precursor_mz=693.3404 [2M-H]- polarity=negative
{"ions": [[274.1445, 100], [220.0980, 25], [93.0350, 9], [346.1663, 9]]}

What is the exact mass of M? 347.1733. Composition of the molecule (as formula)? C19H25NO5. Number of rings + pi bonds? 8. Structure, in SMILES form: O=C(O)CCN(C(=O)c1ccccc1OCC1CC1)C1CCOCC1. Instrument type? Bruker timsTOF Pro 2. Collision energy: 60 eV. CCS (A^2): 262.7.
